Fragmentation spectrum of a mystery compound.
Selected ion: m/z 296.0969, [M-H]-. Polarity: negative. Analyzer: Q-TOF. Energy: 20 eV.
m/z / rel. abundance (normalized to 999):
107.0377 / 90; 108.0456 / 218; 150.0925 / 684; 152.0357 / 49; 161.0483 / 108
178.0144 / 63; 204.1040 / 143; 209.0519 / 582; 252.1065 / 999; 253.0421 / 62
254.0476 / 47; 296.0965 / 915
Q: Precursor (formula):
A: C14H18NO4S-
Q: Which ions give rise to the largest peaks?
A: 252.1065 C13H18NO2S-; 209.0519 C10H11NO2S-; 204.1040 C12H14NO2-; 150.0925 C9H12NO-; 108.0456 C6H6NO-
Q: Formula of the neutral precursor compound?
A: C14H19NO4S
Q: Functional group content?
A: carboxylic acid, amide, thioether, benzene ring
Q: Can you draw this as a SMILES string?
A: c1cc(OC(C)C)c(NC(=O)C(C)SC)cc1C(=O)O
